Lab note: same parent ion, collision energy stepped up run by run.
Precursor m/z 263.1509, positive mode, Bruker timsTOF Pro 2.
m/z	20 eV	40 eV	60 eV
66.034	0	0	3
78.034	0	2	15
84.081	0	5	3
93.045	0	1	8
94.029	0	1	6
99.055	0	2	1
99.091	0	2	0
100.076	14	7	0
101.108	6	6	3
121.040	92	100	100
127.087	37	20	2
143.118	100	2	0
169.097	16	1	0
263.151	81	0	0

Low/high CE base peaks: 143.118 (C7H15N2O+) / 121.040 (C6H5N2O+).
What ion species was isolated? [M+H]+. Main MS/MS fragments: 169.097 C8H13N2O2+; 143.118 C7H15N2O+; 127.087 C6H11N2O+; 121.040 C6H5N2O+; 100.076 C5H10NO+; 78.034 C5H4N+. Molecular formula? C13H18N4O2. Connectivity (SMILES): C1CN(C(=O)Nc2cccnc2)CCCN1C(C)=O.
